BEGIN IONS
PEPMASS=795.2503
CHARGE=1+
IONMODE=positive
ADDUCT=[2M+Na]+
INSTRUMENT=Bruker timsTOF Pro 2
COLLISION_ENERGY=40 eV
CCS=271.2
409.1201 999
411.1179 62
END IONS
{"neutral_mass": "386.1300", "formula": "C20H22N2O4S"}
